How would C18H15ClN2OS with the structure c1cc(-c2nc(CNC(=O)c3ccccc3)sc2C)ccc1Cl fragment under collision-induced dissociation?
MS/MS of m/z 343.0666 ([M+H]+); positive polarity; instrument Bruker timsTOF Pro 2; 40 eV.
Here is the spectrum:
# minor (≤ 5 %)
180.988
# moderate (5–30 %)
187.046 [C11H9NS+]
# major (> 30 %)
77.039 [C6H5+]	105.034 [C7H5O+]	181.996	222.015 [C11H9ClNS+]
CCS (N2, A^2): 182.9
